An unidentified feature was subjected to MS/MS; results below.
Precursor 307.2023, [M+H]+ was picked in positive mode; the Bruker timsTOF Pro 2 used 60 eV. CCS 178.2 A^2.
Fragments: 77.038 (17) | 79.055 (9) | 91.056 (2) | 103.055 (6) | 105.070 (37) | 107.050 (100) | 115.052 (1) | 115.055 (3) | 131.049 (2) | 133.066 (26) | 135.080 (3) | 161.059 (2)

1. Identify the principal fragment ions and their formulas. 133.066 C9H9O+; 107.050 C7H7O+; 105.070 C8H9+
2. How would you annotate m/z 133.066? C9H9O+
3. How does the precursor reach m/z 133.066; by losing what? C8H18N2O2
4. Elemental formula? C17H26N2O3
5. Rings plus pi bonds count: 6
6. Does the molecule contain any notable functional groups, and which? amide, benzene ring
7. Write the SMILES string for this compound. CCOc1ccc(CC(CNC(=O)C(C)(C)C)C(N)=O)cc1
